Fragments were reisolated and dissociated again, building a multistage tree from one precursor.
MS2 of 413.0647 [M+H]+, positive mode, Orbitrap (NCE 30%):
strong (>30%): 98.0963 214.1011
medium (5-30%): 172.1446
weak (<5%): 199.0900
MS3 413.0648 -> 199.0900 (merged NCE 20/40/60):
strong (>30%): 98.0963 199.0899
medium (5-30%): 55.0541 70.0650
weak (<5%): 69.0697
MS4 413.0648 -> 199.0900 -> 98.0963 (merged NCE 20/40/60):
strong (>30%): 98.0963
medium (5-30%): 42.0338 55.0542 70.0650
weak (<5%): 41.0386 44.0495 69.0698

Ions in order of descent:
C16H22BrN4O2S+ -(C7H7BrN2O)-> C9H15N2OS+ -(C3H3NOS)-> C6H12N+
1. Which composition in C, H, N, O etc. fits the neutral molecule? C16H21BrN4O2S
2. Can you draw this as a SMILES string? O=C(CCN1CCCCC1)NNC(=S)NC(=O)c1ccc(Br)cc1
